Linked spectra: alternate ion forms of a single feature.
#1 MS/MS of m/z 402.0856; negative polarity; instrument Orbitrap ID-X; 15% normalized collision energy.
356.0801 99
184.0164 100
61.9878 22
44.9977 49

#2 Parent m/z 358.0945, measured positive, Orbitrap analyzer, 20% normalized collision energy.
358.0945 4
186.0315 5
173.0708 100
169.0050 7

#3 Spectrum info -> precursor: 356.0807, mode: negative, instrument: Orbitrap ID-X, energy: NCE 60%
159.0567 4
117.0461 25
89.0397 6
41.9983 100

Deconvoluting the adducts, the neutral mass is 357.0874 from 402.0856 as [M+HCOO]-, 357.0872 from 358.0945 as [M+H]+, 357.0880 from 356.0807 as [M-H]-.
Formula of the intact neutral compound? C18H16ClN3O3. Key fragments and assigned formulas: from the [M-H]- precursor, 159.0567 C9H7N2O-; 117.0461 C7H5N2-; 89.0397 C7H5-; 41.9983 CNO-. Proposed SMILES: COc1cc(Cl)cc(C(=O)NCCc2nnc(-c3ccccc3)o2)c1.
